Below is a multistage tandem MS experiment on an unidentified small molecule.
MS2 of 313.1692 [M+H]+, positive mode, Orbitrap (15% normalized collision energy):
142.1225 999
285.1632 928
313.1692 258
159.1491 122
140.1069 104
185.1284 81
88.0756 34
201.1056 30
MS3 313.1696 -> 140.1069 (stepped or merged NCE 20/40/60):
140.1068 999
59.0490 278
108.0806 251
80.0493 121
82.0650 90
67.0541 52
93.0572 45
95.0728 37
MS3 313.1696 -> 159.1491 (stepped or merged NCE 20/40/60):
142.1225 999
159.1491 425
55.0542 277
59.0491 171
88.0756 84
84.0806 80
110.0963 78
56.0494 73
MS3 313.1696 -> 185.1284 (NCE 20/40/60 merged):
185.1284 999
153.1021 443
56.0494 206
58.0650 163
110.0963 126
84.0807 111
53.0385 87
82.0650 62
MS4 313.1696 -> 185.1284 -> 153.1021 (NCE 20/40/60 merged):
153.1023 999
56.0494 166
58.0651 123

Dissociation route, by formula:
C14H25N4O2S+ -(C6H11N3OS)-> C8H14NO+
C14H25N4O2S+ -(C6H6N2OS)-> C8H19N2O+
C14H25N4O2S+ -(C5H8N2S)-> C9H17N2O2+ -(CH4O)-> C8H13N2O+
{"formula": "C14H24N4O2S", "smiles": "CCCc1nnsc1C(=O)NC1CCN(CCOC)CC1"}
